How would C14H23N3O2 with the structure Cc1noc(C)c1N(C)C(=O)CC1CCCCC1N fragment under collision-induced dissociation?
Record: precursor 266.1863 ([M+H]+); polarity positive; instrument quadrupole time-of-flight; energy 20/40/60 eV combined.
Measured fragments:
# LARGE (over 30%)
81.070 [C6H9+] / 86.060 [C4H8NO+] / 95.086 [C7H11+] / 140.108 [C8H14NO+] / 166.123 / 208.134 [C12H18NO2+] / 249.160 [C14H21N2O2+] / 266.187 [C14H24N3O2+]
CCS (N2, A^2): 165.2
